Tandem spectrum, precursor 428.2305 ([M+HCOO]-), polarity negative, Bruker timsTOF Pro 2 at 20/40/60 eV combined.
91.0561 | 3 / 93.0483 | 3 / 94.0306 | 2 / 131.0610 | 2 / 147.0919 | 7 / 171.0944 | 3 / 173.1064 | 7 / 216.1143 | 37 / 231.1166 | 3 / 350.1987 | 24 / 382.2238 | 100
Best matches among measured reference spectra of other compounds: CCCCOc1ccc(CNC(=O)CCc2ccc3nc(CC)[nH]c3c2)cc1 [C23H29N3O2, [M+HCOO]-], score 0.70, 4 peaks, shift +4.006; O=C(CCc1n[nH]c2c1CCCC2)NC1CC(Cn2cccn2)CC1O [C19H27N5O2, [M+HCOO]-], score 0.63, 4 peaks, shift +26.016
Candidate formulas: C21H29N5O2 (+0.4 ppm), C15H34ClN5O4 (+6.2 ppm), C16H35FN3O4P (-6.8 ppm); 34 CHNOPSFCl formulas within 10 ppm
MolecularFormula: C21H29N5O2
Precursor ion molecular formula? C22H30N5O4-
Which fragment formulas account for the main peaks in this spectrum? 382.2238 C21H28N5O2-; 350.1987 C20H24N5O-; 216.1143 C12H14N3O-
Characteristic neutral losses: CH2O2 (formic acid from the adduct) to 382.2238
Deduced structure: COCCn1nccc1C12CCC(C1)C2C(=O)NCc1cnn2c1CCCC2
